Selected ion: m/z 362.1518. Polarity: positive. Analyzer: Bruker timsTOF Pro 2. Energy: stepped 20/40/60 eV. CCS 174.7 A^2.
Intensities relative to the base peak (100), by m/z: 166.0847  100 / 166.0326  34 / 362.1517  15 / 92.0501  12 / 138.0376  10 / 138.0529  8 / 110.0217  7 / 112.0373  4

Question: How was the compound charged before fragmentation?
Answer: [M+H]+
Question: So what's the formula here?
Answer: C16H22F3N3OS
Question: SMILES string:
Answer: CSCc1cccnc1C(=O)N(C)C1CCN(CC(F)(F)F)CC1
Question: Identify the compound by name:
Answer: N-methyl-3-[(methylsulfanyl)methyl]-N-[1-(2,2,2-trifluoroethyl)piperidin-4-yl]pyridine-2-carboxamide
